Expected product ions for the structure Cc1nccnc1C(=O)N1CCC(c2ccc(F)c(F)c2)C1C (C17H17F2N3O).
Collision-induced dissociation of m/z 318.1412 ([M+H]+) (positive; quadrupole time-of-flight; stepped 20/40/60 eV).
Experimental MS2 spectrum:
M/Z | abundance [%]
:--- | :---
93.045 | 84
121.040 | 28
127.036 | 36
133.045 | 15
150.067 | 50
153.052 | 37
181.083 | 100
318.142 | 43
Collision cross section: 171.9
